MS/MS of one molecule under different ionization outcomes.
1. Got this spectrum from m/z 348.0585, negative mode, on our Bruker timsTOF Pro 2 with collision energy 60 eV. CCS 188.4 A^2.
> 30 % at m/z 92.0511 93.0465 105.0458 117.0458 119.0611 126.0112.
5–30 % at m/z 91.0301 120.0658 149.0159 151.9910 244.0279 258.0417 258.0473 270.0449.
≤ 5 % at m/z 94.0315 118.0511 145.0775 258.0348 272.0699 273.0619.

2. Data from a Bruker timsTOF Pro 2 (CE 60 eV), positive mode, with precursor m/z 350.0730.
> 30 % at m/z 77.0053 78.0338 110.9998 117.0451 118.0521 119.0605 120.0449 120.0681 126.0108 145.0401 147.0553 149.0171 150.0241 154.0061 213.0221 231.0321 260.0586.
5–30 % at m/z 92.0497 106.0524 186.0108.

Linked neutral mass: 349.0658 from 348.0585 as [M-H]-, 349.0657 from 350.0730 as [M+H]+
1. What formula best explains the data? C16H16ClN3O2S
2. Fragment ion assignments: from the [M-H]- precursor, 126.0112 C6H5ClN-, 119.0611 C7H7N2-, 117.0458 C7H5N2-, 105.0458 C6H5N2-, 93.0465 C5H5N2-
3. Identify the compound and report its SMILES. O=C(Nc1cccc(Cl)c1)c1ccc(N2CCS(=O)CC2)nc1
